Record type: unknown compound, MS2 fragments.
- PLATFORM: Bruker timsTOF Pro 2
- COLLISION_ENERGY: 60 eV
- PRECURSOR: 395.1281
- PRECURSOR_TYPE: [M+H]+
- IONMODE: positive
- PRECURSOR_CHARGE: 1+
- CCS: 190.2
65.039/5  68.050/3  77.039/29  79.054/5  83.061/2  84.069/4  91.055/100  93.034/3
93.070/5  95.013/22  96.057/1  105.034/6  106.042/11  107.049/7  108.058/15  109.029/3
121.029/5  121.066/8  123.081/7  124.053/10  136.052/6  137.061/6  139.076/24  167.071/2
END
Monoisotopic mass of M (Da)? 394.1199. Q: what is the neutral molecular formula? C18H22N2O6S. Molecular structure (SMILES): COc1cc(S(=O)(=O)N2CCN(C(=O)c3ccco3)CC2)c(OC)cc1C.
